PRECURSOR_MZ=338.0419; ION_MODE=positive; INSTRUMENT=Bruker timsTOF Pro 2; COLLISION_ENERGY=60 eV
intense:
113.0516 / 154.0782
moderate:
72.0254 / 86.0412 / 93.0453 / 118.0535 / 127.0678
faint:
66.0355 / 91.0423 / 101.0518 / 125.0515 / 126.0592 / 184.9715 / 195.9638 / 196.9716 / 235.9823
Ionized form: [M+H]+
Neutral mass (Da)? 337.0338
Annotated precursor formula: C13H14BrFN5+
Which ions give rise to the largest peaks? 154.0782 C7H9FN3+; 127.0678 C6H8FN2+; 125.0515 C6H6FN2+; 113.0516 C5H6FN2+; 93.0453 C5H5N2+
Q: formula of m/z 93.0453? C5H5N2+
The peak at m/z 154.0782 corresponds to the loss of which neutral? C6H5BrN2
Q: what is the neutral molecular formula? C13H13BrFN5
What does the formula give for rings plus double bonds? 9
Q: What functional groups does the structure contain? aniline nitrogen; pyrimidine; aryl fluoride; aryl bromide
Predicted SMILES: n1cc(Br)cnc1C1CN(c2nc(C)nc(C)c2F)C1
